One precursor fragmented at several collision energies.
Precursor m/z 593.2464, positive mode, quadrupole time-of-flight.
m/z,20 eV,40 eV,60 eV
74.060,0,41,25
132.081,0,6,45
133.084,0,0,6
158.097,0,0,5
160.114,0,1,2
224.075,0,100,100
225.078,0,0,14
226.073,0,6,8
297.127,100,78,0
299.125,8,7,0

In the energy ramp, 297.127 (C14H21N2O3S+) starts as the base peak and 224.075 (C11H14NO2S+) ends as it.
{"adduct": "[2M+H]+", "formula": "C14H20N2O3S", "smiles": "CC(=O)N(C)C(C)c1cccc(N2CCCS2(=O)=O)c1"}
